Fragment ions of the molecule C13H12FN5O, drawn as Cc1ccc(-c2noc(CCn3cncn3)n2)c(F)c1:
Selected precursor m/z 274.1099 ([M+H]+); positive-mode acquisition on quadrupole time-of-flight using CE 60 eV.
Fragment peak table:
149.0515 100
109.0457 52
83.0302 48
97.0459 30
122.0407 27
102.0343 22
95.0299 20
77.0397 19
Collision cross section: 163.6
